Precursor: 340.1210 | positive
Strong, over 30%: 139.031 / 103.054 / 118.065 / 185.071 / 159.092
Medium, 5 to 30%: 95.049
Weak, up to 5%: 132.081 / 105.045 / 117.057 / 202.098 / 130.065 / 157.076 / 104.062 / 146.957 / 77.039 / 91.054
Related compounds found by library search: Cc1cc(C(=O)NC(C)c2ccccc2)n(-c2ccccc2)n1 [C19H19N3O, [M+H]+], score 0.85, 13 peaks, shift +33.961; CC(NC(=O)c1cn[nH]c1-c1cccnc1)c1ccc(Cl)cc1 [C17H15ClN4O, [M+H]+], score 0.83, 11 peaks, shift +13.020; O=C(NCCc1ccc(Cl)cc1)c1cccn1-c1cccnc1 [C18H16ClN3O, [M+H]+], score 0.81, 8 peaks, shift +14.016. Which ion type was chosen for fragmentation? [M+H]+. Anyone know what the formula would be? C19H18ClN3O. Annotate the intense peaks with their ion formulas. 202.098 C11H12N3O+, 185.071 C11H9N2O+, 159.092 C10H11N2+, 139.031 C8H8Cl+, 132.081 C9H10N+, 118.065 C8H8N+, 117.057 C8H7N+, 103.054 C8H7+. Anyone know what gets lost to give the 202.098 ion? C8H7Cl. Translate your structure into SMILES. c1(C(C)NC(=O)c2cnn(-c3ccccc3)c2C)ccc(Cl)cc1. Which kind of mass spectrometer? Orbitrap ID-X. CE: 60% (normalized).
